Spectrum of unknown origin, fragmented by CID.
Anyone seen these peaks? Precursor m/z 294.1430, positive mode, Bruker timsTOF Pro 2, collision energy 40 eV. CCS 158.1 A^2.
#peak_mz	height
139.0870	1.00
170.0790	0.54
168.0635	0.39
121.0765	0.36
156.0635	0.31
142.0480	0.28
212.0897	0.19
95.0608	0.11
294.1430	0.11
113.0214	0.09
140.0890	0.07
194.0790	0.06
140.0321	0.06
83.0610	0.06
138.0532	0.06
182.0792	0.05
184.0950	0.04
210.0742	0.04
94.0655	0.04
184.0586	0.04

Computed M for [M+H]+: 294.1430 - 1.0073 = 293.1357
18 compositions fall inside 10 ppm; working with C12H18F3N3O2 (+2.1 ppm; RDBE 4).
Explaining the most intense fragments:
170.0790 C6H11F3NO+, loss of C6H8N2O
168.0635 C6H9F3NO+, loss of C6H10N2O
156.0635 C5H9F3NO+, loss of C7H10N2O
139.0870 C7H11N2O+, loss of C5H8F3NO
121.0765 C7H9N2+, loss of C5H10F3NO2
Best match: Cc1cnn(CC2CN(CC(O)C(F)(F)F)CCO2)c1 [C12H18F3N3O2]
